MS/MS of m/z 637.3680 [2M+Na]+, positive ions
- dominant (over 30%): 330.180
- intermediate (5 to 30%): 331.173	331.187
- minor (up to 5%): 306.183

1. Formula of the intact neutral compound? C16H25N3O3
2. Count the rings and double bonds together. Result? 6
3. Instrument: Bruker timsTOF Pro 2
4. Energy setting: 40 eV
5. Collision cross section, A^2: 247.5
